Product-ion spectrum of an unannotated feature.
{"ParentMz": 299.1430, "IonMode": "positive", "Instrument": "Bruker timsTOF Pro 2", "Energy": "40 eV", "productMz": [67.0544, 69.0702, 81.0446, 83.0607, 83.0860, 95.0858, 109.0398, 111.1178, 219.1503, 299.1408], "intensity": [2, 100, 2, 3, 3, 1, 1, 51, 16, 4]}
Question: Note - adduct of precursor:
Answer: [M+H]+
Question: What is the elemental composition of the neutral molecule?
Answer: C14H22N2O3S
Question: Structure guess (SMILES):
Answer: CC1CC(C)CC(c2nc(C3(S(C)(=O)=O)CC3)no2)C1
